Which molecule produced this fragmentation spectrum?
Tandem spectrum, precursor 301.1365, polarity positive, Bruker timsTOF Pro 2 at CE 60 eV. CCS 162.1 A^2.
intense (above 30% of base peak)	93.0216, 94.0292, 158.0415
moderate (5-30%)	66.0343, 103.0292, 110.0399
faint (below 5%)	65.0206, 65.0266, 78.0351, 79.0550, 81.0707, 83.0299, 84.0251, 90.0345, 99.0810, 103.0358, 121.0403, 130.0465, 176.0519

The [M+H]+ assignment implies a neutral mass of 301.1365 - 1.0073 = 300.1292 Da.
37 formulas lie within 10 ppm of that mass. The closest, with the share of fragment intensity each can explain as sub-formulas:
C9H16N8O4 -0.8 ppm, 93%
C14H18F2N2O3 +2.2 ppm, 100%
C17H17FN2O2 +6.1 ppm, 98%
For C14H18F2N2O3, m/z 130.0465 corresponds to C6H6F2N+; C17H17FN2O2 offers no such fragment.
The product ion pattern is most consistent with C14H18F2N2O3 (mass error +2.2 ppm, RDBE 6).
Can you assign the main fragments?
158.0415 C7H6F2NO+, loss of C7H13NO2
110.0399 C6H5FN+, loss of C8H14FNO3
103.0292 C6H3N2+, loss of C8H16F2O3
94.0292 C5H4NO+, loss of C9H15F2NO2
66.0343 C4H4N+, loss of C10H15F2NO3
Spectrum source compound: CC1(NC(=O)c2cccc(OCC(F)F)n2)CCCOC1, C14H18F2N2O3.
